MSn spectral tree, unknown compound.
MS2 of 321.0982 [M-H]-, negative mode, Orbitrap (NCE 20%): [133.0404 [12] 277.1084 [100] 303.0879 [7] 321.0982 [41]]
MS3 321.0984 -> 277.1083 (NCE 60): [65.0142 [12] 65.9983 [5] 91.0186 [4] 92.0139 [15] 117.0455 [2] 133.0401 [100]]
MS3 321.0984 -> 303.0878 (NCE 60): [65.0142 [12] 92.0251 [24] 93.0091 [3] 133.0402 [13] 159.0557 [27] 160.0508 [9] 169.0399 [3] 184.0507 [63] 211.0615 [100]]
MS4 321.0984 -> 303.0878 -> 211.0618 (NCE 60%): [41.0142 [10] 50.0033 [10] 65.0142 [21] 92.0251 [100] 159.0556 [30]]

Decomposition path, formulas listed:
C17H13N4O3- -(CO2)-> C16H13N4O-
C17H13N4O3- -(H2O)-> C17H11N4O2- -(C6H4O)-> C11H7N4O-
Q: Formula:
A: C17H14N4O3
Q: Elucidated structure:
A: O=C(O)c1ccccc1Nc1ccnc(Nc2cccc(O)c2)n1
Q: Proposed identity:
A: 4-anilinopyrimidine 8c
